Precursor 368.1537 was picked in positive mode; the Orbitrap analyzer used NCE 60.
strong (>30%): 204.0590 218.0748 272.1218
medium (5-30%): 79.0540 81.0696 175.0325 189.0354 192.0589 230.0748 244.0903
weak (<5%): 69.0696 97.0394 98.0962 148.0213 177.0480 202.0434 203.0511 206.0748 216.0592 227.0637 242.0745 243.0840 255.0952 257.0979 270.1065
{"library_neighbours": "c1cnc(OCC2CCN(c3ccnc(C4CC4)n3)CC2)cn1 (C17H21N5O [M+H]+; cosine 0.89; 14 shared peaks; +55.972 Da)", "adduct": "[M+H]+", "formula": "C19H21N5OS", "precursor_ion": "C19H22N5OS+", "smiles": "c1nc(N2CCC(COc3cnccn3)CC2)c2c3c(sc2n1)CCC3"}
